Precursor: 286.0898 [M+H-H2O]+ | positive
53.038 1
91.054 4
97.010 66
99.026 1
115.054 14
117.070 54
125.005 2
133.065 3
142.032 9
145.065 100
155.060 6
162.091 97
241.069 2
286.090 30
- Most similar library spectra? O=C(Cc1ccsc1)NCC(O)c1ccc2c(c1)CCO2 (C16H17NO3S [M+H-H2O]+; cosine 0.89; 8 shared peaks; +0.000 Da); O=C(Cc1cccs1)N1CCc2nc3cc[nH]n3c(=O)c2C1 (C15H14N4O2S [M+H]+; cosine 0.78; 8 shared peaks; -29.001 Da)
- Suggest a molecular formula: C16H17NO3S
- Connectivity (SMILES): O=C(Cc1cccs1)NCC1(O)CCOc2ccccc21
- MS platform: Orbitrap ID-X
- Which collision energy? NCE 20/30/60 merged
